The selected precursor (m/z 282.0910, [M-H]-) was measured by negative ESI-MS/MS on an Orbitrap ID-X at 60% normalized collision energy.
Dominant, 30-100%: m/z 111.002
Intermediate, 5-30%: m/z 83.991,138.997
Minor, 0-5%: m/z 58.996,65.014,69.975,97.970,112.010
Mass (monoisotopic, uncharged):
283.0991
Give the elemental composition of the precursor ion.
C12H16N3O3S-
Peak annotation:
138.997 C5H3N2OS-; 111.002 C4H3N2S-; 65.014 C3HN2-
Looking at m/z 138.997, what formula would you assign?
C5H3N2OS-
For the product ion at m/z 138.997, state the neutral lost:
C7H13NO2
Chemical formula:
C12H17N3O3S
How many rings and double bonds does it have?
6
Substructures:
ester, urea, thiazole
Canonical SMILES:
CCOC(=O)c1sc(NC(=O)NCC2CC2)nc1C
